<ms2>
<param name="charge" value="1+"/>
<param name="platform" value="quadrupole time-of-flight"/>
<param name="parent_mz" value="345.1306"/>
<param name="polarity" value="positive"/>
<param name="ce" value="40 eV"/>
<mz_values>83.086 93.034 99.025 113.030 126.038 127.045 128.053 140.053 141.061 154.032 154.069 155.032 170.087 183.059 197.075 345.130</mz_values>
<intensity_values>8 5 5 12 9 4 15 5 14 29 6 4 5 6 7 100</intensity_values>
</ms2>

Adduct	[M+H]+
Neutral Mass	344.1228
Formula	C15H24N2O3S2
Fragments	154.032 C7H8NOS+, 128.053 C6H10NS+, 113.030 C5H7NS+
Smiles	CC(C)c1ncsc1C(=O)N1CCS(=O)(=O)CC1C(C)(C)C
